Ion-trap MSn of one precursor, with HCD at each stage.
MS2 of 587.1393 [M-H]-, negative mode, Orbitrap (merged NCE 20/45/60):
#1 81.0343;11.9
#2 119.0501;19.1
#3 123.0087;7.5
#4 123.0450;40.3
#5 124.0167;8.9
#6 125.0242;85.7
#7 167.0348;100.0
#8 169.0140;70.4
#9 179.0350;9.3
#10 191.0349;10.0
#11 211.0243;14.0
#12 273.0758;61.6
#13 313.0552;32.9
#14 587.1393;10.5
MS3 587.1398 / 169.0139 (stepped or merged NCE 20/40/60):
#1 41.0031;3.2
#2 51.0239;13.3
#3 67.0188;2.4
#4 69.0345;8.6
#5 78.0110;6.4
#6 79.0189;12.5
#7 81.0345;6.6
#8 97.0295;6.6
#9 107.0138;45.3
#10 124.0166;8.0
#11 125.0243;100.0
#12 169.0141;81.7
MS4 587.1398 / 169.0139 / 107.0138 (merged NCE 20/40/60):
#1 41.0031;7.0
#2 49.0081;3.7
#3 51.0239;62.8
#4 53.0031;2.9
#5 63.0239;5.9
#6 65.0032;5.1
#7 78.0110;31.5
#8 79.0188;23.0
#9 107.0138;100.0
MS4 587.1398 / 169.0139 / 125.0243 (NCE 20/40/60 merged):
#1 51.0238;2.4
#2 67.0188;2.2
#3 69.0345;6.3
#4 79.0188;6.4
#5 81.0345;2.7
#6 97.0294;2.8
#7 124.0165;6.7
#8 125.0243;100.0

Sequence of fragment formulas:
C28H27O14-, minus C21H22O9 gives C7H5O5-, minus CH2O3 gives C6H3O2-
C28H27O14-, minus C21H22O9 gives C7H5O5-, minus CO2 gives C6H5O3-
- Which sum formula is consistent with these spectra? C28H28O14
- Identify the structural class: Flavonoid glycosides
- What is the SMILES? O=C(OCC1OC(Oc2cc(O)c(C(=O)CCc3ccc(O)cc3)c(O)c2)C(O)C(O)C1O)c1cc(O)c(O)c(O)c1
